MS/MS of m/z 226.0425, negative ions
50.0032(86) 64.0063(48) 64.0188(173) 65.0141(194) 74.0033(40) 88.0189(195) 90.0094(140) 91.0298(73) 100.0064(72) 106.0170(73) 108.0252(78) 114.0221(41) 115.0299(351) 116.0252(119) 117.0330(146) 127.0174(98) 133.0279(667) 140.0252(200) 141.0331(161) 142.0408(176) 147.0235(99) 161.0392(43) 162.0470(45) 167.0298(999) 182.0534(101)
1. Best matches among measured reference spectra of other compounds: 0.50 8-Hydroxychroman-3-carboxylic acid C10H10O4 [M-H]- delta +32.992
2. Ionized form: [M-H]-
3. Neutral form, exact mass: 227.0506
4. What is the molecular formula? C9H7F2N3O2
5. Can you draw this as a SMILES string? c1nn(C)c2cc(C(=O)O)c(C(F)F)nc12
6. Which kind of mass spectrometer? Orbitrap ID-X
7. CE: NCE 60%
